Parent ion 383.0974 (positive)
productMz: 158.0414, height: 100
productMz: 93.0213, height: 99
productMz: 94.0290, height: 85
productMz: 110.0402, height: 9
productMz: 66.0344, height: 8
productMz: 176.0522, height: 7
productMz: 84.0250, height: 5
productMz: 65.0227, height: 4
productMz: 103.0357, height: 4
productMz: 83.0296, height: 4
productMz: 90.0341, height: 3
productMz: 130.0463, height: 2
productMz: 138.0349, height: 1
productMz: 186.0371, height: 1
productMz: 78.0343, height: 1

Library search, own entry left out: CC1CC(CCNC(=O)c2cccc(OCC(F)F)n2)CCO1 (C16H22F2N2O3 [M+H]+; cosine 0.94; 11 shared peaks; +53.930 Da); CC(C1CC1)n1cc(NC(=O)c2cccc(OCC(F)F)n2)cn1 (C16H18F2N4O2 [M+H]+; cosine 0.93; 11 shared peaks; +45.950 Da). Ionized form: [M+H]+. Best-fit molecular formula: C18H17ClF2N2O3. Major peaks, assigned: 158.0414 C7H6F2NO+; 110.0402 C6H5FN+; 94.0290 C5H4NO+. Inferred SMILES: N1(C(=O)c2cccc(OCC(F)F)n2)CCC(Oc2ccccc2Cl)C1. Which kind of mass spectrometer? Bruker timsTOF Pro 2. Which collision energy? 60 eV. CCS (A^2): 183.0.
